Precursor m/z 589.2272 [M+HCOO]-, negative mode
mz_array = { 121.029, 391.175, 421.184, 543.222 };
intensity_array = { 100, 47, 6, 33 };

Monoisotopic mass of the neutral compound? 544.2308
Which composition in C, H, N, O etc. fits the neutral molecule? C29H36O10
List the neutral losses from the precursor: CH2O2 (formic acid from the adduct) to 543.222
How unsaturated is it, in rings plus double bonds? 12
Structure, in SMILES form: CC(=O)OC12COC1CC(O)C1(C)C(=O)C(O)C3=C(C)C(O)CC(O)(C(OC(=O)c4ccccc4)C21)C3(C)C
Common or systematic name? 10-Deacetylbaccatin III
Instrument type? Orbitrap ID-X
Energy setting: NCE 15%
